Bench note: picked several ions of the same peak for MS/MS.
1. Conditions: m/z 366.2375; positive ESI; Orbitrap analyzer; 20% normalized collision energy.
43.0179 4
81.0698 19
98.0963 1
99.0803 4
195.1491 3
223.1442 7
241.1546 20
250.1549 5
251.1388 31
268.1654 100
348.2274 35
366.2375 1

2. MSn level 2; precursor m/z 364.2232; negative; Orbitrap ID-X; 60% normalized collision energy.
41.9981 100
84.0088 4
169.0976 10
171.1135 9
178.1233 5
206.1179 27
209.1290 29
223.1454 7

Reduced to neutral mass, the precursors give 365.2302 from 366.2375 as [M+H]+; 365.2305 from 364.2232 as [M-H]-.
Based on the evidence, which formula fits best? C19H31N3O4
Main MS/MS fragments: from the [M-H]- precursor, 209.1290 C11H17N2O2-, 206.1179 C12H16NO2-, 171.1135 C8H15N2O2-, 169.0976 C8H13N2O2-, 41.9981 CNO-
Enter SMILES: CC1CC(C)(C)CC2(C1)NC(=O)N(CC(=O)NC(C)(CO)C1CC1)C2=O
